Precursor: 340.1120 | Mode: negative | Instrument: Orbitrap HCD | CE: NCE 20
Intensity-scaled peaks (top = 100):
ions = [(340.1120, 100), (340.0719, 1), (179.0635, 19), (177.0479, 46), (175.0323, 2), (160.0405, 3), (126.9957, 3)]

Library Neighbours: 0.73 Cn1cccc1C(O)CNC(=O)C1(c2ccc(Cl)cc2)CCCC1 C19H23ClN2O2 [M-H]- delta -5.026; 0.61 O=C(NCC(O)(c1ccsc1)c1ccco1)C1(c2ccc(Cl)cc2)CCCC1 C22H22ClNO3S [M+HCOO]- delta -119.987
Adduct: [M-H]-
Formula: C20H20ClNO2
Fragments: 179.0635 C11H12Cl-; 177.0479 C11H10Cl-; 160.0405 C9H6NO2-
Smiles: CC(=O)c1cccc(NC(=O)C2(c3ccc(Cl)cc3)CCCC2)c1
